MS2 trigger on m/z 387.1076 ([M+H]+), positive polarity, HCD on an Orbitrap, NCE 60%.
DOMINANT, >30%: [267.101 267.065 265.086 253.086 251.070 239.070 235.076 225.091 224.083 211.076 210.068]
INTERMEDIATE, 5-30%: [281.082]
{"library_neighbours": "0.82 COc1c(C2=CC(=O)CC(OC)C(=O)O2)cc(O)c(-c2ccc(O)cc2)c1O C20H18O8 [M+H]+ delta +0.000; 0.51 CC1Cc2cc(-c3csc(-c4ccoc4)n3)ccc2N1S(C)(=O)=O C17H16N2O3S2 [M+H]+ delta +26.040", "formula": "C20H18O8", "groups": "carboxylic acid; lactone; phenol; methoxy; benzene ring", "smiles": "COc1cc(-c2ccc(O)cc2)c(OC)c(O)c1C1=CC(=O)OC1CC(=O)O", "name": "Terphenolide"}
